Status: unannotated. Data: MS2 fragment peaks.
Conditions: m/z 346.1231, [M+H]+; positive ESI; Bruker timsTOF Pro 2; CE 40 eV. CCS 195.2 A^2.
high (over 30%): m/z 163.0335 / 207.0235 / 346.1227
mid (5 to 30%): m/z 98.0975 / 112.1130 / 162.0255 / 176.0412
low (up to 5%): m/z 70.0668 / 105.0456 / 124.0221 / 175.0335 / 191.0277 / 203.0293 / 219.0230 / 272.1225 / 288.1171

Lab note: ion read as [M+H]+, so M = 346.1231 - 1.0073 = 345.1158 Da.
formula_candidates=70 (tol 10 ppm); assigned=C17H19N3O3S; error=+3.2 ppm; rdbe=10
Annotated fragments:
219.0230 C10H7N2O2S+, loss of C7H13NO
176.0412 C9H8N2S+, loss of C8H12NO3
163.0335 C8H7N2S+, loss of C9H13NO3
162.0255 C8H6N2S+, loss of C9H14NO3
112.1130 C7H14N+, loss of C10H6N2O3S
98.0975 C6H12N+, loss of C11H8N2O3S
Conclusion: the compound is CC1CCN(C(=O)COC(=O)c2cnc(-c3ccncc3)s2)CC1, formula C17H19N3O3S.
